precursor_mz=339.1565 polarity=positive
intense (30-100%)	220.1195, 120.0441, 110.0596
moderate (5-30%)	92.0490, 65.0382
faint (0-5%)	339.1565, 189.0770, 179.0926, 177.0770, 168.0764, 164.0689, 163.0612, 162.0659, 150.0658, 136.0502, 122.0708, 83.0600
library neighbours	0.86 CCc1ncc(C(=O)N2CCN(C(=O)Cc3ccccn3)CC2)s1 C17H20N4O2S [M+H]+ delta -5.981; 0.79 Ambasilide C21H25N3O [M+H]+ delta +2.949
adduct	[M+H]+
candidate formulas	C17H18N6O2 (+0.3 ppm), C14H27O7P (-0.6 ppm), C17H26N2OS2 (+1.7 ppm), C14H22ClF3N4 (+2.1 ppm); 28 CHNOPSFCl formulas within 5 ppm
formula	C17H18N6O2
fragments	220.1195 C10H14N5O+, 120.0441 C7H6NO+, 110.0596 C6H8NO+
smiles	Cc1noc2ncnc(N3CCN(C(=O)Cc4ccccn4)CC3)c12
instrument	Orbitrap ID-X
collision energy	stepped or merged NCE 20/30/60
